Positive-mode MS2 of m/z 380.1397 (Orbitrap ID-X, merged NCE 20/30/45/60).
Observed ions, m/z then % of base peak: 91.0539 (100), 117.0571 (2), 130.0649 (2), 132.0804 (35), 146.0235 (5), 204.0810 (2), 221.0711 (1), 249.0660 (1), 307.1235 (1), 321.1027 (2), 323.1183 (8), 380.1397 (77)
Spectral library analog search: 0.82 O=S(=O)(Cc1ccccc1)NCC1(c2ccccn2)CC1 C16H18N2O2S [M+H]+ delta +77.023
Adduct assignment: [M+H]+
Formulas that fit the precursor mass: C17H22F4NO2P (0.0 ppm), C24H17N3O2 (+0.9 ppm), C14H23FN3O6P (+4.1 ppm); 60 CHNOPSFCl formulas within 5 ppm
Chemical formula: C24H17N3O2
What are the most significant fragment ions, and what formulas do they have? 323.1183 C22H15N2O+, 132.0804 C9H10N+, 91.0539 C7H7+
Diagnostic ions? 91.0539 = benzyl/tropylium
Exam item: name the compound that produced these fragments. Benzomalvin B
Can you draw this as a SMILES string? c1ccc2c(=O)n3c(nc2c1)C(=Cc1ccccc1)N(C)C(=O)c1ccccc1-3
Dominant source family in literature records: Trichocomaceae
